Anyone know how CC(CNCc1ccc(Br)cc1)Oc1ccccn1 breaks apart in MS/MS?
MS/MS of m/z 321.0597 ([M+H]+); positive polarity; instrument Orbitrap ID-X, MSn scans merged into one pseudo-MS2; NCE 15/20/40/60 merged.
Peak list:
<mz>63.0228</mz><i>0.04</i>[C5H3+] <mz>89.0385</mz><i>0.35</i>[C7H5+] <mz>90.0463</mz><i>0.35</i>[C7H6+] <mz>117.0697</mz><i>0.05</i> <mz>118.0776</mz><i>0.03</i> <mz>168.9647</mz><i>1.00</i>[C7H6Br+] <mz>196.9960</mz><i>0.08</i>[C9H10Br+] <mz>226.0226</mz><i>0.63</i>[C10H13BrN+].
